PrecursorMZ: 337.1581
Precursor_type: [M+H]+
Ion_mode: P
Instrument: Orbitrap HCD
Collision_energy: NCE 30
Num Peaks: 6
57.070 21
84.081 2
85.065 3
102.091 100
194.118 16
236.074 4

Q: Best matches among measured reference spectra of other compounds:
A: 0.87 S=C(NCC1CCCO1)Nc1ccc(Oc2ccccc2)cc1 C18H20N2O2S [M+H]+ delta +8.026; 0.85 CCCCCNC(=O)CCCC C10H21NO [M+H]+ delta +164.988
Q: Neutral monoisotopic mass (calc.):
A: 336.1508
Q: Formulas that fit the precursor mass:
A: C17H24N2O3S (+0.2 ppm), C15H18F2N6O (-0.6 ppm), C10H24N8OS2 (-1.9 ppm); 24 CHNOPSFCl formulas within 5 ppm
Q: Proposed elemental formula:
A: C17H24N2O3S
Q: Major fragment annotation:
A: 236.074 C12H14NO2S+; 194.118 C11H16NO2+; 102.091 C5H12NO+; 85.065 C5H9O+; 57.070 C4H9+
Q: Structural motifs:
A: amide, aniline nitrogen, benzene ring
Q: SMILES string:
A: C(=S)(NC(=O)C(C)(C)C)Nc1ccc(OCC2CCCO2)cc1
